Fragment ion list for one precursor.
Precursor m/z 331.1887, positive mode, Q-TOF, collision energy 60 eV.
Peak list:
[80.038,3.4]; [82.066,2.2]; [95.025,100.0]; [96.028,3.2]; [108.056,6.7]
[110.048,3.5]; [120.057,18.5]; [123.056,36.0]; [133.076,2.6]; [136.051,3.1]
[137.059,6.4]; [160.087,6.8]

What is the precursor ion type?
[M+H]+
Monoisotopic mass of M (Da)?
330.1804
Write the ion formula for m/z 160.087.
C9H10N3+
Formula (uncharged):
C16H22N6O2
RDB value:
9
Anyone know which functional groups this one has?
amide; methoxy; aniline nitrogen; pyrrolidine; pyrazole; pyrimidine
Which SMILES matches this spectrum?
CCn1cc(C(=O)NCC2CC(OC)CN2c2ccncn2)cn1
Putative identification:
1-ethyl-N-{[(2R,4R)-4-methoxy-1-(pyrimidin-4-yl)pyrrolidin-2-yl]methyl}-1H-pyrazole-4-carboxamide
